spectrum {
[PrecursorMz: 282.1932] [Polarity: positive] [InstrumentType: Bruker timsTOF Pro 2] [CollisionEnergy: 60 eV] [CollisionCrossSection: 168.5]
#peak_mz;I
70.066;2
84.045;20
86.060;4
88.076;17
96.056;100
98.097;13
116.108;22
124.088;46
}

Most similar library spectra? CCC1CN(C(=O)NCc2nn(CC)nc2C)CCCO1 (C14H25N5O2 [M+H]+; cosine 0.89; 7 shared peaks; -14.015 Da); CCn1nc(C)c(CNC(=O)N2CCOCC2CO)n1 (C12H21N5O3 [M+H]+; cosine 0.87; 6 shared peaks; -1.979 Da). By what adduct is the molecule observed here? [M+H]+. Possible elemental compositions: C13H23N5O2 (+2.7 ppm), C11H28N3O3P (-3.2 ppm), C12H28ClN3O2 (-3.8 ppm); 7 CHNOPSFCl formulas within 10 ppm. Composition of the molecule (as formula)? C13H23N5O2. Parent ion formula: C13H24N5O2+. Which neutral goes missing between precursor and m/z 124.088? C7H14N2O2. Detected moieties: urea. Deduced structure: CCn1nc(C)c(CNC(=O)N2CCCOCC2C)n1. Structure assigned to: N-[(2-ethyl-5-methyl-2H-1,2,3-triazol-4-yl)methyl]-3-methyl-1,4-oxazepane-4-carboxamide.
